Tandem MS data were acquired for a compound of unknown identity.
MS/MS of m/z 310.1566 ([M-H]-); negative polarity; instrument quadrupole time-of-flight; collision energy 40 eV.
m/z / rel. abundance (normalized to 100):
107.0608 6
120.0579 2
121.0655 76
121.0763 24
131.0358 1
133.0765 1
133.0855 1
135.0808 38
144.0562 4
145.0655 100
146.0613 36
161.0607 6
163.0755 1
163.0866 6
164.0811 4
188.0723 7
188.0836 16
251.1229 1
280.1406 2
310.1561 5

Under [M-H]-, neutral M equals 310.1566 + 1.0073 = 311.1639 Da.
formula_candidates=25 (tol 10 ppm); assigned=C18H21N3O2; error=+1.6 ppm; rdbe=10
So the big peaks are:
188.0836 C10H10N3O-, loss of C8H10O
188.0723 C11H10NO2-, loss of C7H10N2
161.0607 C10H9O2-, loss of C8H11N3
146.0613 C9H8NO-, loss of C9H12N2O
145.0655 C10H9O-, loss of C8H11N3O
135.0808 C9H11O-, loss of C9H9N3O
121.0763 C7H9N2-, loss of C11H11NO2
121.0655 C8H9O-, loss of C10H11N3O
107.0608 C6H7N2-, loss of C12H13NO2
Fragment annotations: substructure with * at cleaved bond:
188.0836 *CC(*)NC(=O)c1cc(C2CC2)nn1C
188.0723 *C(=O)NC1COc2c1ccc(C)c2C
145.0655 *C1COc2c1ccc(C)c2C
135.0808 *COc1c(*)ccc(C)c1C
Taken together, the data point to Cc1ccc2c(c1C)OCC2NC(=O)c1cc(C2CC2)nn1C (C18H21N3O2).
